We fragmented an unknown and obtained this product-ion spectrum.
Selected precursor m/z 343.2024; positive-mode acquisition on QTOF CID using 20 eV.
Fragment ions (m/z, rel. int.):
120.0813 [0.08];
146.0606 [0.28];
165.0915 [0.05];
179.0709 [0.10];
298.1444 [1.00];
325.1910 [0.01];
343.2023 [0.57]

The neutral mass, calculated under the [M+H]+ assumption, is 343.2024 - 1.0073 = 342.1951 Da.
Filtering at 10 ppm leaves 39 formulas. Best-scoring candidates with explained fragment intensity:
C13H26N8OS +0.3 ppm, 96%
C11H28FN6O3P +2.0 ppm, 85%
C20H26N2O3 +2.3 ppm, 100%
C18H28F2N2S +2.9 ppm, 77%
C14H27N6O2P +5.3 ppm, 93%
Final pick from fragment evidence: C20H26N2O3, at +2.3 ppm, RDBE 9.
Fragment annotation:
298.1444 C18H20NO3+, loss of dimethylamine or ethylamine (C2H7N)
179.0709 C10H11O3+, loss of C10H16N2
146.0606 C9H8NO+, loss of C11H19NO2
120.0813 C8H10N+, loss of C12H17NO3
Annotated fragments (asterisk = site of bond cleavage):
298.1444 *Cc1cc(C)ccc1NC(=O)c1ccc(OCC)c(OC)c1
179.0709 *C(=O)c1ccc(OCC)c(OC)c1
146.0606 *Cc1cc(C)ccc1NC(*)=O
120.0813 *Cc1cc(C)ccc1N*
Verdict: N-{2-[(dimethylamino)methyl]-4-methylphenyl}-4-ethoxy-3-methoxybenzamide, formula C20H26N2O3, SMILES CCOc1ccc(C(=O)Nc2ccc(C)cc2CN(C)C)cc1OC.
